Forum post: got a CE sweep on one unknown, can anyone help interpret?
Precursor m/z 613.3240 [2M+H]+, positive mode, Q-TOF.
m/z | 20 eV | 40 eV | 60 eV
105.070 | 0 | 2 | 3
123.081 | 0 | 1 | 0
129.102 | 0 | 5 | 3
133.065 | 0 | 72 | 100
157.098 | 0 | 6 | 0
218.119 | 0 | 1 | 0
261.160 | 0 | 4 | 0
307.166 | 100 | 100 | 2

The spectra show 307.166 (C16H23N2O4+) as the strongest signal at low energy, with 133.065 (C9H9O+) taking its place at high energy.
1. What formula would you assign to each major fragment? 307.166 C16H23N2O4+; 133.065 C9H9O+
2. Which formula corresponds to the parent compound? C16H22N2O4
3. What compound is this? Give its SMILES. OC1CN(C(=O)c2ccc(C)c(C)c2)CC1N(C)CC(=O)O
